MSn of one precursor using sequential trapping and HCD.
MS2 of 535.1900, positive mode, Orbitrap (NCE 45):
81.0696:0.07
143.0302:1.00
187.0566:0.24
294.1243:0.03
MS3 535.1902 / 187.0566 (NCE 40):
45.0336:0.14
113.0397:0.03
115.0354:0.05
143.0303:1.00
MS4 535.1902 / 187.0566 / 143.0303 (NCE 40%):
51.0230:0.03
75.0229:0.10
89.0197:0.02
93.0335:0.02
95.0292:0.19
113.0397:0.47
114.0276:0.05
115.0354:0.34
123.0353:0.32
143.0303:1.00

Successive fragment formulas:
C27H25F2N6O4+, minus C18H16N6O2 gives C9H9F2O2+, minus C2H4O gives C7H5F2O+
Which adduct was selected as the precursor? [M+H]+
Chemical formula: C27H24F2N6O4
What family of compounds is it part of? Indazoles
Please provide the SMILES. COc1cnccc1Nc1nc(-c2nn(Cc3c(F)cc(OCCO)cc3F)c3ccccc23)ncc1OC
